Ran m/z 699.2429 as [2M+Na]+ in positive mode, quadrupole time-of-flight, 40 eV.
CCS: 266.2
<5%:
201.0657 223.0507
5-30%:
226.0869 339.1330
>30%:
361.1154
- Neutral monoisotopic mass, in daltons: 338.1267
- Parent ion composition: C38H36N4NaO8+
- Which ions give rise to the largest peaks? 361.1154 C19H18N2NaO4+, 226.0869 C14H12NO2+
- What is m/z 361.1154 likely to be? C19H18N2NaO4+
- Candidate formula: C19H18N2O4
- Rings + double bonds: 12
- Functional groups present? amide; methoxy; benzene ring
- Canonical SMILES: COCc1cc(C(=O)N(C)c2ccccc2Oc2ccccc2)no1
